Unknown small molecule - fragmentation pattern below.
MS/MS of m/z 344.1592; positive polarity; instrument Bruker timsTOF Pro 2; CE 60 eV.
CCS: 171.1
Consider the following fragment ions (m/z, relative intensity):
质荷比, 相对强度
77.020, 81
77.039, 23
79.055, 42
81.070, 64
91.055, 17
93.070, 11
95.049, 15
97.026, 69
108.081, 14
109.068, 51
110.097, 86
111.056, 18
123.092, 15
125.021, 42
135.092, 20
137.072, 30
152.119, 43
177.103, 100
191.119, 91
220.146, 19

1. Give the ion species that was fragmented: [M+H]+
2. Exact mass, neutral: 343.1508
3. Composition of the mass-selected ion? C16H21F3N3O2+
4. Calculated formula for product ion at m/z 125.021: C4H4F3O+
5. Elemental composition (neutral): C16H20F3N3O2
6. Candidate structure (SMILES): O=C(CCC(F)(F)F)N1CC2CCCC2(c2nnc(C3CC3)o2)C1
